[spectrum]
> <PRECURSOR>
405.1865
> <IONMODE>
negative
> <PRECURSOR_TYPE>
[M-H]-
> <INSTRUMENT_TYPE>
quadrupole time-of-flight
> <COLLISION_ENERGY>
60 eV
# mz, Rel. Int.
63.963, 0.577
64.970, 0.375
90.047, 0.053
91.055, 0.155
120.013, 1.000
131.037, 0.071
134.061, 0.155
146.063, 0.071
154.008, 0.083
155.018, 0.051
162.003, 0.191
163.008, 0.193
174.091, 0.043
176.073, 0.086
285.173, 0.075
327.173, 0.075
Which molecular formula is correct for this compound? C21H30N2O4S. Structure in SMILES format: Cc1ccc(S(=O)(=O)NC2CC2)cc1C(=O)NCC1CCC2(CCCCC2)O1.
